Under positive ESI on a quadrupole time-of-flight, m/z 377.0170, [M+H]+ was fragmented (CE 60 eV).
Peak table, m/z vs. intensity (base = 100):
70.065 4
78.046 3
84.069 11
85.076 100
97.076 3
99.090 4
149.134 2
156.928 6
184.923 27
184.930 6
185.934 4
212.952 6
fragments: 184.923 C6H2BrO2+; 85.076 C4H9N2+; 84.069 C4H8N2+
formula: C13H17BrN2O4S
rdbe: 6
name: 1-[(7-bromo-2,3-dihydro-1,4-benzodioxin-6-yl)sulfonyl]-3-methylpiperazine
smiles: CC1CN(S(=O)(=O)c2cc3c(cc2Br)OCCO3)CCN1
